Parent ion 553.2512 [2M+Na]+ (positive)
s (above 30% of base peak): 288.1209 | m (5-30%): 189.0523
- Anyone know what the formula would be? C14H19NO4
- Which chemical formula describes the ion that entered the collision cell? C28H38N2NaO8+
- Write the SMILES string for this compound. CCOc1ccccc1C(=O)NC(C(=O)O)C(C)C
- Instrument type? Bruker timsTOF Pro 2
- CE: 20/40/60 eV combined
- Collision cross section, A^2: 234.7
